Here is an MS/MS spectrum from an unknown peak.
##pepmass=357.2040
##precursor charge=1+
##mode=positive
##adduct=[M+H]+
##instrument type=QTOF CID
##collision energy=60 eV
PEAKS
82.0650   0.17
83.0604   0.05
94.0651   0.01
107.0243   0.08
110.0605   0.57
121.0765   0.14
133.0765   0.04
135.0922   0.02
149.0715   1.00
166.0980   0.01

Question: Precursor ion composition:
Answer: C18H25N6O2+
Question: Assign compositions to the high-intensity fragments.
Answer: 149.0715 C8H9N2O+; 110.0605 C6H8NO+; 82.0650 C5H8N+
Question: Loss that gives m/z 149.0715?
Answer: C10H16N4O
Question: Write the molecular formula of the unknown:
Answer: C18H24N6O2
Question: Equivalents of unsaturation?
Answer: 10
Question: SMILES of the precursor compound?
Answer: C1(=O)CC(CNC(=O)c2cn3c(n2)CCCC3)C(c2nccn2C)N1C
